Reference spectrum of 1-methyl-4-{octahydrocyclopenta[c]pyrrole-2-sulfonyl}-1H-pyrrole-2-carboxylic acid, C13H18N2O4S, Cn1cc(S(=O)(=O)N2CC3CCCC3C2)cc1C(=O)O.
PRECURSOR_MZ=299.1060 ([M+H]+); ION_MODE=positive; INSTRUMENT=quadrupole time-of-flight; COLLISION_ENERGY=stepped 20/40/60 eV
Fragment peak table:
major: 299.1067 [C13H19N2O4S+]; 188.0018 [C6H6NO4S+]; 140.0348; 110.0971 [C7H12N+] | moderate: 124.0398 [C6H6NO2+] | minor: 108.0445 [C6H6NO+]; 80.0502 [C5H6N+]; 78.0346 [C5H4N+]
